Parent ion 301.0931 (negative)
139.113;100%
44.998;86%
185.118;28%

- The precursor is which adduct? [M-H]-
- Possible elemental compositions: C9H14F4N4O3 (+0.6 ppm), C13H18O8 (+0.7 ppm), C15H15FN4S (+0.8 ppm), C11H18ClF3N2O2 (-1.7 ppm), C12H22ClF2O2P (-3.4 ppm); 21 CHNOPSFCl formulas within 5 ppm
- What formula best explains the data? C13H18O8
- Top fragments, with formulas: 185.118 C10H17O3-; 139.113 C9H15O-; 44.998 CHO2-
- Which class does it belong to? Tetracarboxylic acids and derivatives
- Structure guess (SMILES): C=C(C(=O)O)C(CCCCCCOC(=O)C(=O)O)C(=O)O
- MS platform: Orbitrap ID-X
- Energy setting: NCE 60
